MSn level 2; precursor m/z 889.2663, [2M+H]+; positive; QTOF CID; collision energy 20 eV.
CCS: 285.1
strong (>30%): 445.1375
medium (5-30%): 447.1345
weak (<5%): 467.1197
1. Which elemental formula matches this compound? C21H24N4O3S2
2. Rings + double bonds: 12
